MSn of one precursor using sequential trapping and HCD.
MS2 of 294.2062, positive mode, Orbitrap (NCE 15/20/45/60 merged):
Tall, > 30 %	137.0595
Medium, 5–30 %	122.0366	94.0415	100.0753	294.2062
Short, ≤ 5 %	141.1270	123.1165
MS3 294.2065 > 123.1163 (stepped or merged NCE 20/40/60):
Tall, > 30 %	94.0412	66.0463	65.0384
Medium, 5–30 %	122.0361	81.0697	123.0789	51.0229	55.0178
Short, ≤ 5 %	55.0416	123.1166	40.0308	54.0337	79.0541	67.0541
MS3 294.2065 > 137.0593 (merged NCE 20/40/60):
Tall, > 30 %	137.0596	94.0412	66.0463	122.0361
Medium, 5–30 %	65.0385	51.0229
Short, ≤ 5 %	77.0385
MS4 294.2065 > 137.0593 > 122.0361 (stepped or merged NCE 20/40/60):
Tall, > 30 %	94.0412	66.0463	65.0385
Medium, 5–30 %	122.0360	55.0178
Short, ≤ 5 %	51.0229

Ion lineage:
C17H28NO3+ -(C8H13NO3)-> C9H15+
C17H28NO3+ -(C9H19NO)-> C8H9O2+ -(CH3)-> C7H6O2+
Which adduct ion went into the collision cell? [M+H]+. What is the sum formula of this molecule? C17H27NO3. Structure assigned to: Nonivamide. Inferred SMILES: CCCCCCCCC(=O)NCc1ccc(O)c(OC)c1.
